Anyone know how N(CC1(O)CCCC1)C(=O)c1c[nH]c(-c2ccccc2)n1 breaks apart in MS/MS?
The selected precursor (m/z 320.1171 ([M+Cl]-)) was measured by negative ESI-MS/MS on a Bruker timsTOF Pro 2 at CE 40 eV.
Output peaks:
**<5%** 186.067 [C10H8N3O-], 285.033
**5-30%** 77.039 [C6H5-], 200.083 [C11H10N3O-]
**>30%** 143.061 [C9H7N2-], 284.141 [C16H18N3O2-]
CCS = 175.6
